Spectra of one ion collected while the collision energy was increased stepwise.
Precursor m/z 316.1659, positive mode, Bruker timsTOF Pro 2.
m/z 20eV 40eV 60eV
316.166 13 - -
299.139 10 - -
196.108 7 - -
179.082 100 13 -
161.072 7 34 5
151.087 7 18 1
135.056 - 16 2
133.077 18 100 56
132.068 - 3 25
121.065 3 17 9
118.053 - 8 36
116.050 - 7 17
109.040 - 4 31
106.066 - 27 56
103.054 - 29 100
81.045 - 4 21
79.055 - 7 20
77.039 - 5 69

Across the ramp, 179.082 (C9H11N2O2+) is the base peak at the low end and 103.054 (C8H7+) at the high end.
How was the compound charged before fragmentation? [M+H]+. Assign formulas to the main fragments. 179.082 C9H11N2O2+, 161.072 C9H9N2O+, 151.087 C8H11N2O+, 135.056 C7H7N2O+, 133.077 C8H9N2+, 132.068 C8H8N2+, 121.065 C8H9O+, 118.053 C7H6N2+. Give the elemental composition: C17H21N3O3. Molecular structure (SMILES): O=C(NC(CO)c1ccccc1)c1c[nH]nc1C1CCOCC1.
